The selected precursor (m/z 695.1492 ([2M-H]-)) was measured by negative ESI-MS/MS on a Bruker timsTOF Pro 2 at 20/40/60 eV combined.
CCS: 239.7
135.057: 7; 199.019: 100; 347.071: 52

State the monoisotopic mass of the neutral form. 348.0780
State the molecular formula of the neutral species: C16H16N2O5S
Top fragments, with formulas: 347.071 C16H15N2O5S-
List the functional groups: carboxylic acid; amide; sulfonamide; benzene ring
Which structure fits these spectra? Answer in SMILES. NC(=O)c1ccc(S(=O)(=O)NCC(C(=O)O)c2ccccc2)cc1
